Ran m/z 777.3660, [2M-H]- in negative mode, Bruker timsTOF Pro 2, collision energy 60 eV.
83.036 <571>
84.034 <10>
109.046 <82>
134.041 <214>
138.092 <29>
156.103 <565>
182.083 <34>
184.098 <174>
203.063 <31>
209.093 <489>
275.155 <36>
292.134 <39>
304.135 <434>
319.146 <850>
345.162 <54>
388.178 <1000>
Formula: C19H24FN5O3
Smiles: Cc1nnnn1C(Cc1ccc(F)cc1)C(=O)N1CCCC(CCC(=O)O)C1
Name: 3-{1-[3-(4-fluorophenyl)-2-(5-methyl-1H-1,2,3,4-tetrazol-1-yl)propanoyl]piperidin-3-yl}propanoic acid
